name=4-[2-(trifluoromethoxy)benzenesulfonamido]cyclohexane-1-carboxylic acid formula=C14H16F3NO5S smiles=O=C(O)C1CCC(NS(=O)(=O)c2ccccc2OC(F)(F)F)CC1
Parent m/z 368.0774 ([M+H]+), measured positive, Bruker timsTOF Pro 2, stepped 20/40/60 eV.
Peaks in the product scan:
[81.070 100] = C6H9+
[127.076 38] = C7H11O2+
[350.067 37] = C14H15F3NO4S+
[109.065 28] = C7H9O+
[95.030 26]
[224.983 19] = C7H4F3O3S+
[79.055 17] = C6H7+
[242.010 10] = C7H7F3NO3S+
[222.004 10]
[111.024 9]
[201.997 6] = C7H5FNO3S+
[75.023 5] = C6H3+
